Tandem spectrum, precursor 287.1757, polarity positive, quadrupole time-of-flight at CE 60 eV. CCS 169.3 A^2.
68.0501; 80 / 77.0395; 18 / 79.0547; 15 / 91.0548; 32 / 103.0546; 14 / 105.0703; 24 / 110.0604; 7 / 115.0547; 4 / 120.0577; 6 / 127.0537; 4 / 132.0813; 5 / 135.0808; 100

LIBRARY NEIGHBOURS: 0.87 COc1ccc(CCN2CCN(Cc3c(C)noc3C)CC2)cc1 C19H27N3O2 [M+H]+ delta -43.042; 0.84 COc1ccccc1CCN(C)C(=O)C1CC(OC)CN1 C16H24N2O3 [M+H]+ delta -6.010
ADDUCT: [M+H]+
NEUTRAL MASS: 286.1681
CANDIDATE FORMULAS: C17H22N2O2 (+1.0 ppm), C16H27ClO2 (-5.4 ppm), C12H22F4N2O (+5.6 ppm); 16 CHNOPSFCl formulas within 10 ppm
FORMULA: C17H22N2O2
DIAGNOSTIC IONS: 91.0548 = benzyl/tropylium; 77.0395 = phenyl
RDBE: 8
SMILES: COc1ccc2c(c1)CCCN(Cc1c(C)noc1C)C2
NAME: 2-[(3,5-dimethyl-1,2-oxazol-4-yl)methyl]-7-methoxy-2,3,4,5-tetrahydro-1H-2-benzazepine
